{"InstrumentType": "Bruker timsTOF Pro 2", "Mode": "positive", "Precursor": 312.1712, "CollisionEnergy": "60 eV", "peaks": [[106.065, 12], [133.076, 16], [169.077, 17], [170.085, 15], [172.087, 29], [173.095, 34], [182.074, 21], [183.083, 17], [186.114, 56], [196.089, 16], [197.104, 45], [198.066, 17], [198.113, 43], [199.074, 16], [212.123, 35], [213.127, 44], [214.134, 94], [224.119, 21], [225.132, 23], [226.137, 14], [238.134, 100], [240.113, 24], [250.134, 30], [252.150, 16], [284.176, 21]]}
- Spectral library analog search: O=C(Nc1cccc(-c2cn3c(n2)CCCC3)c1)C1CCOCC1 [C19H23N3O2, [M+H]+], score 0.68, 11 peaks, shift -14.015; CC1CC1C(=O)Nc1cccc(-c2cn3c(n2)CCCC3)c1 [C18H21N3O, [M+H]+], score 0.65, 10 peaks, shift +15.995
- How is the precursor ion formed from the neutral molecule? [M+H]+
- Formula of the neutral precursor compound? C18H21N3O2
- Determine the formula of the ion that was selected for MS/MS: C18H22N3O2+
- Identify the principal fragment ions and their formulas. 250.134 C16H16N3+; 238.134 C15H16N3+; 214.134 C13H16N3+; 186.114 C12H14N2+; 172.087 C10H10N3+
- Report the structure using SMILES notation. O=C(Nc1cccc(-c2cn3c(n2)CCCC3)c1)C1CCCO1
